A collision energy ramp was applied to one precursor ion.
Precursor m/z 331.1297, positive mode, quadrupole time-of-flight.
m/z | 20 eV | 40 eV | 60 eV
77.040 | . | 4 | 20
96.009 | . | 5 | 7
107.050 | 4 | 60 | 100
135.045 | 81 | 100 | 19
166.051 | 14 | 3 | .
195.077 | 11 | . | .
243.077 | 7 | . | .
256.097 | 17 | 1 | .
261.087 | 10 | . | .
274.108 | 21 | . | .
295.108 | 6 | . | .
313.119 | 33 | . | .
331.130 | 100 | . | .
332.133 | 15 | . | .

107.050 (C7H7O+) becomes the base peak at high energy, while 331.130 (C17H19N2O5+) holds that role at low energy.
adduct	[M+H]+
fragments	313.119 C17H17N2O4+, 261.087 C13H13N2O4+, 256.097 C15H14NO3+, 195.077 C9H11N2O3+, 166.051 C8H8NO3+, 135.045 C8H7O2+, 107.050 C7H7O+, 77.040 C6H5+
formula	C17H18N2O5
smiles	C1CCC(c2ocnc2C(=O)N(C)Cc2ccc(C(=O)O)cc2)O1
